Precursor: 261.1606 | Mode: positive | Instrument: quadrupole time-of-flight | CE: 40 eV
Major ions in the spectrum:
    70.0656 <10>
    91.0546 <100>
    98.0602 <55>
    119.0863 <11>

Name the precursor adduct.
[M+H]+
Give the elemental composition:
C15H20N2O2
SMILES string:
CC(CNC(=O)C1CCCC(=O)N1)c1ccccc1
